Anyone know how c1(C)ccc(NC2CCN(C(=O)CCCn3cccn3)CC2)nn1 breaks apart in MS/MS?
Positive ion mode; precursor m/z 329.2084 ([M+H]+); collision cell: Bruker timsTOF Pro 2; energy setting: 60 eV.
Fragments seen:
large [over 30%]: [98.060 [C5H8NO+]; 109.077 [C6H9N2+]; 110.072 [C5H8N3+]; 122.072 [C6H8N3+]; 148.087 [C8H10N3+]; 176.120 [C10H14N3+]]
medium [5 to 30%]: [69.034 [C4H5O+]; 81.045 [C4H5N2+]; 93.045 [C5H5N2+]; 95.061 [C5H7N2+]; 137.072 [C7H9N2O+]; 162.103 [C9H12N3+]]
CCS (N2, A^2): 174.0
